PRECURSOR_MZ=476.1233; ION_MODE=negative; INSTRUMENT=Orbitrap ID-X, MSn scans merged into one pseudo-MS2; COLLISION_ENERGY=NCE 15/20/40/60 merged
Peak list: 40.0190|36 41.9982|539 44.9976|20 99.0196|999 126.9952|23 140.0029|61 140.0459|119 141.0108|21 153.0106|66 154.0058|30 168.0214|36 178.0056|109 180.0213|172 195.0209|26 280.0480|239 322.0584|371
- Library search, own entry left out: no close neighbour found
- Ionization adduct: [M+HCOO]-
- Possible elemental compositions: C16H19F2N5O7 (-0.4 ppm), C21H22ClN3O5 (+0.7 ppm), C15H25F3N3O4PS (-1.0 ppm), C15H17F4N9S (-3.0 ppm); 109 CHNOPSFCl formulas within 5 ppm
- Assigned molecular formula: C21H22ClN3O5
- Please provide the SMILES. C(OC(=O)NCC(=O)NCCN1Cc2cc(Cl)ccc2OCC1=O)c1ccccc1
